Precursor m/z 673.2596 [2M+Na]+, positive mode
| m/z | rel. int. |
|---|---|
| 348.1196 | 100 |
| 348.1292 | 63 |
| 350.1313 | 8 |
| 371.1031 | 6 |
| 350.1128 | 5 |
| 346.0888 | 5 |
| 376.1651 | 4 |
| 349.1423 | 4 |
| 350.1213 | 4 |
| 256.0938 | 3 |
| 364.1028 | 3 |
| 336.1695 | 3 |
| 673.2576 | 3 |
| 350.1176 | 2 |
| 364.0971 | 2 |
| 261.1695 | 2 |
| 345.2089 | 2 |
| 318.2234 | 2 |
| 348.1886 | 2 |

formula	C16H23NO4S
name	N-(1,1-dioxo-1lambda6-thiolan-3-yl)-4-(methoxymethyl)-N-propylbenzamide
smiles	CCCN(C(=O)c1ccc(COC)cc1)C1CCS(=O)(=O)C1
instrument	Bruker timsTOF Pro 2
collision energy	stepped 20/40/60 eV
ccs	255.7
